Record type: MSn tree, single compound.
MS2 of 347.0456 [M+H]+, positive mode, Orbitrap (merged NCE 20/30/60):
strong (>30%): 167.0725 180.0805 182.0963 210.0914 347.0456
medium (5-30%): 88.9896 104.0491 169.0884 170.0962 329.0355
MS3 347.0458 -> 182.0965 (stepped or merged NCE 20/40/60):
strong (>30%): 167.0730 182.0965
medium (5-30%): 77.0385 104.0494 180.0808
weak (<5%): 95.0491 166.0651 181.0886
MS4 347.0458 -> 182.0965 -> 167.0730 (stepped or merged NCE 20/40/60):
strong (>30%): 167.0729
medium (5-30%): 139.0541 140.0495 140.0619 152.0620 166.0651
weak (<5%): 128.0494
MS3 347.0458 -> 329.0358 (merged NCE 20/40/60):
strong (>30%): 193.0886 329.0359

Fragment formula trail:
C16H13Cl2N4O+ -(C3HCl2N3O)-> C13H12N+ -(CH3)-> C12H9N+
C16H13Cl2N4O+ -(H2O)-> C16H11Cl2N4+
{"formula": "C16H12Cl2N4O", "smiles": "c1cccc(N(C(=O)Cn2nc(Cl)nc2Cl)c2ccccc2)c1", "name": "2-(3,5-dichloro-1H-1,2,4-triazol-1-yl)-N,N-diphenylacetamide"}
